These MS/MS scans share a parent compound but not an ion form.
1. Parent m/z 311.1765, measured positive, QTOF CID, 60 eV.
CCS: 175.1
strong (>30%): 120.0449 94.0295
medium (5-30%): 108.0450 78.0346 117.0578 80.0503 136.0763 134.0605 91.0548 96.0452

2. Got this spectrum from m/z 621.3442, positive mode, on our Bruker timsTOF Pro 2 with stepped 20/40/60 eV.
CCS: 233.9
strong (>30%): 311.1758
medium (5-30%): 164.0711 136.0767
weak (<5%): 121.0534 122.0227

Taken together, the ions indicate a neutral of 310.1692 from 311.1765 as [M+H]+; 310.1685 from 621.3442 as [2M+H]+.
Formula	C19H22N2O2
Fragments	from the [2M+H]+ precursor, 311.1758 C19H23N2O2+, 164.0711 C9H10NO2+, 136.0767 C8H10NO+
Smiles	c1c(C)c(C)cc2c1CCN2C(=O)c1ncccc1OCCC
